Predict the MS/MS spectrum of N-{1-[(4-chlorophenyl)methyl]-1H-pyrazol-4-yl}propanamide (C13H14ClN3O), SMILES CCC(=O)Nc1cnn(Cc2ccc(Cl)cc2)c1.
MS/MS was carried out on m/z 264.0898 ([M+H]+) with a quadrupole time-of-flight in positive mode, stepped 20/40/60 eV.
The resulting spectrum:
125.016 100 C7H6Cl+
89.039 15 C7H5+
99.000 7
264.090 3 C13H15ClN3O+
152.082 2 C7H10N3O+
